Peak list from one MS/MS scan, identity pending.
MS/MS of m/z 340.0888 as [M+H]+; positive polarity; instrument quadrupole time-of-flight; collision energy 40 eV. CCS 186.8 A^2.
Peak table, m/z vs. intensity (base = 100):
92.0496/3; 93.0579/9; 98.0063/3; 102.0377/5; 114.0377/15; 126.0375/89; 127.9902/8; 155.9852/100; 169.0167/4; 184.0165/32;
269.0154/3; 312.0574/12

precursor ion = C15H19ClN3O2S+
formula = C15H18ClN3O2S
smiles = CCOc1ncc(C(=O)N(C)Cc2cnc(CC)s2)cc1Cl
name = 5-chloro-6-ethoxy-N-[(2-ethyl-1,3-thiazol-5-yl)methyl]-N-methylpyridine-3-carboxamide
